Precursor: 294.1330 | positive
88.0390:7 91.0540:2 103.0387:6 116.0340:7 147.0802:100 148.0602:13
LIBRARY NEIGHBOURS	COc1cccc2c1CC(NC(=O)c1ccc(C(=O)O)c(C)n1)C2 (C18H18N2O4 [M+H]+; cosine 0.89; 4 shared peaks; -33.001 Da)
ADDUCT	[M+H]+
NEUTRAL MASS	293.1263
FORMULA	C15H19NO5
PRECURSOR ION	C15H20NO5+
GROUPS	ester, amide, methoxy, benzene ring
SMILES	COC(=O)COCC(=O)NC1CC(C)Oc2ccccc21
INSTRUMENT	Orbitrap ID-X
COLLISION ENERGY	NCE 20%
